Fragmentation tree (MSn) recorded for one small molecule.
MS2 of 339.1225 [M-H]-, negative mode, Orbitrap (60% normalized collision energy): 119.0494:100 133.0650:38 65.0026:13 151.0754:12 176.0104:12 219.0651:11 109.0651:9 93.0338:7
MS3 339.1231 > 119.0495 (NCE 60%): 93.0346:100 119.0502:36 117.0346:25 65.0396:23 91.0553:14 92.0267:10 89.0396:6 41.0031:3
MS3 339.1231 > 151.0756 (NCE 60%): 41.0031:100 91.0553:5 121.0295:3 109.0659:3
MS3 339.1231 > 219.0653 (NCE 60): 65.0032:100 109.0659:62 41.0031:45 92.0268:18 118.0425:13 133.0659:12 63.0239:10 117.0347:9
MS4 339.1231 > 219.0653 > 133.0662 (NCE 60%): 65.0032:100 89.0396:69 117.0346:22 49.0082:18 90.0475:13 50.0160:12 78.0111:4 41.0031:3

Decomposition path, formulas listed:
C20H19O5- -(C12H12O4)-> C8H7O-
C20H19O5- -(C11H8O3)-> C9H11O2-
C20H19O5- -(C8H8O)-> C12H11O4- -(C3H2O3)-> C9H9O-
{"formula": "C20H20O5", "smiles": "CC(C)=CCc1c(O)cc(O)c2c1OC(c1ccc(O)cc1)CC2=O", "name": "8-Prenylnaringenin", "reported_from": "Humulus lupulus, Sophora tomentosa, among others"}
